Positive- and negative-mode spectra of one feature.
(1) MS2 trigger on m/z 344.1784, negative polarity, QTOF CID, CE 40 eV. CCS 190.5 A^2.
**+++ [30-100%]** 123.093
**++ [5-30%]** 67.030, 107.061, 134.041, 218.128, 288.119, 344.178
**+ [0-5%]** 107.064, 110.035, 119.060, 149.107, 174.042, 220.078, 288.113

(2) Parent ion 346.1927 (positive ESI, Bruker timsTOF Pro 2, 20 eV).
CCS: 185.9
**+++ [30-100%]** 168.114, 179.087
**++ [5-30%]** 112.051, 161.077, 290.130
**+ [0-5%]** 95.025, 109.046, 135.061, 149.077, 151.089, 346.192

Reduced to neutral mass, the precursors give 345.1857 from 344.1784 as [M-H]-, 345.1854 from 346.1927 as [M+H]+.
Question: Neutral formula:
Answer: C19H24FN3O2
Question: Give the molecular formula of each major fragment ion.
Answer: from the [M-H]- precursor, 218.128 C12H16N3O-; 134.041 C8H5FN-; 123.093 C7H11N2-; 107.061 C6H7N2-; 67.030 C3H3N2-
Question: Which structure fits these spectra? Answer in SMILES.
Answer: CC(C)(C)n1cc(C(=O)NC2(c3cccc(F)c3)CCOCC2)cn1
